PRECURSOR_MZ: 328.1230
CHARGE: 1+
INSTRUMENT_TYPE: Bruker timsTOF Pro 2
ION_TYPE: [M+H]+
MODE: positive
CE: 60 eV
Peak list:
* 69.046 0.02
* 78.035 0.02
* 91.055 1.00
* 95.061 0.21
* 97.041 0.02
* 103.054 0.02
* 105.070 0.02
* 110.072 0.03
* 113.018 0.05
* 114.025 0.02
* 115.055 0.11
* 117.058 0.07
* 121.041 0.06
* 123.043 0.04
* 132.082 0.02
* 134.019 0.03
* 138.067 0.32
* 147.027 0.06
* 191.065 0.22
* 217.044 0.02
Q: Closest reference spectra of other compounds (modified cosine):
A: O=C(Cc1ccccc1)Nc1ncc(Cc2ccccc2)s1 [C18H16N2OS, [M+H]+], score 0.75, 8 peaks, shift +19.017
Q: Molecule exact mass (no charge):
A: 327.1154
Q: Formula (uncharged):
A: C16H17N5OS
Q: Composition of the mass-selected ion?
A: C16H18N5OS+
Q: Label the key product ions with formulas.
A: 191.065 C10H11N2S+; 138.067 C6H8N3O+; 91.055 C7H7+
Q: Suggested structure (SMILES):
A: Cc1n[nH]c(C)c1NC(=O)Nc1ncc(Cc2ccccc2)s1
